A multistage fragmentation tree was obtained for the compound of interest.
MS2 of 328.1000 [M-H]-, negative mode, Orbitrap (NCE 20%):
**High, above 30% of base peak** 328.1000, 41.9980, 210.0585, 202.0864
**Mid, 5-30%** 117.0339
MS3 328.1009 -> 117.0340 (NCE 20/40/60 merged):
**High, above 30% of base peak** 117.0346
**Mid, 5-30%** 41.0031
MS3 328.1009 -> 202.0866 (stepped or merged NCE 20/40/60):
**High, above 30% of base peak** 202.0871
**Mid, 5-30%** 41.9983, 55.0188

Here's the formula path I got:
C18H18NO3S- -(C10H13NO2S)-> C8H5O-
C18H18NO3S- -(C6H6OS)-> C12H12NO2-
Top-ranked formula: C18H19NO3S
Putative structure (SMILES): O=C(NCCC(CCO)c1cccs1)c1cc2ccccc2o1
